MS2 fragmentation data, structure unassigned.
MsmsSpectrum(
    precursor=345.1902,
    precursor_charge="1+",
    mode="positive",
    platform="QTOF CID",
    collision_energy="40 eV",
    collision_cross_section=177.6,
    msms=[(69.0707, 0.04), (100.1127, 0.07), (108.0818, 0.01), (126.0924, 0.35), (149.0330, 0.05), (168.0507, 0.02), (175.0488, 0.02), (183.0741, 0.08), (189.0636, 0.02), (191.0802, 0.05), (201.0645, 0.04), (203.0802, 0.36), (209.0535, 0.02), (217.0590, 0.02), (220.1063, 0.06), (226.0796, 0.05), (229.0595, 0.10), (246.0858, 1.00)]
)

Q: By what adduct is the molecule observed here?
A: [M+H]+
Q: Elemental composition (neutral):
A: C16H23F3N4O
Q: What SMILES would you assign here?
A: CN(C(=O)N1CCCC(c2ncc(C(F)(F)F)[nH]2)C1)C1CCCC1
